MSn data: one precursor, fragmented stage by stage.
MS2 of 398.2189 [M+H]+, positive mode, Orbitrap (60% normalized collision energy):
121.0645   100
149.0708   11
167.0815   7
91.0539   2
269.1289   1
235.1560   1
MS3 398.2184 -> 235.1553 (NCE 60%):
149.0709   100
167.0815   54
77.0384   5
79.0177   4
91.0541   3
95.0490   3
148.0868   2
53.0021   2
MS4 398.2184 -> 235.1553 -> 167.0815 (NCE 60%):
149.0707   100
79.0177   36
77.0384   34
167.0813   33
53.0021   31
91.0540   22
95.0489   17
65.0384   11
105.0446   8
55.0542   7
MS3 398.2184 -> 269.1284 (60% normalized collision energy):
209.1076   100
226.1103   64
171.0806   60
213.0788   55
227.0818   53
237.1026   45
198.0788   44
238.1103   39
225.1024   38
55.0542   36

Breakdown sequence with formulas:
C21H28N5O3+ -(C9H9NO2)-> C12H19N4O+
Formula: C21H27N5O3. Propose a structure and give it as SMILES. COc1ccc(CNC(=O)N2CCN(C(=O)c3cc4n(n3)CCCC4)CC2)cc1.
